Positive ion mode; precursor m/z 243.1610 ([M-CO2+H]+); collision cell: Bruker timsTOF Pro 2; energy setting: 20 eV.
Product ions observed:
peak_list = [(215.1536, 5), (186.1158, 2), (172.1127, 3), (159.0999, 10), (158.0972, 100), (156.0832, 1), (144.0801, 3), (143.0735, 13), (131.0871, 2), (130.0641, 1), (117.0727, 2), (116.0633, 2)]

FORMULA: C15H18N4O2
PRECURSOR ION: C14H19N4+
SMILES: CCN1CCc2c(cccc2-n2nnc(C(=O)O)c2C)C1
